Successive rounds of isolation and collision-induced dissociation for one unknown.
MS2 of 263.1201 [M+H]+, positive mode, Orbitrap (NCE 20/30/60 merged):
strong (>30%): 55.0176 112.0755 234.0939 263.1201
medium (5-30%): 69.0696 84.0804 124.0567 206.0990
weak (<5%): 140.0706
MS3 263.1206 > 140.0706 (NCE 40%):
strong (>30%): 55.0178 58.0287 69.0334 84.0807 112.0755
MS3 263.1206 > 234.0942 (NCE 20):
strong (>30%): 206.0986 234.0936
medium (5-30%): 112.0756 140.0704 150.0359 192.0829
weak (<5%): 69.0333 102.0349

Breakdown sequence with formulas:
C11H17F2N2O3+ -(C4H7F2NO)-> C7H10NO2+
C11H17F2N2O3+ -(CH3N)-> C10H14F2NO3+
What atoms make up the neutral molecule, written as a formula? C11H16F2N2O3. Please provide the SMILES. O(C(F)F)C1CN(C(=O)C2(C)CCC(=O)NC2)C1.
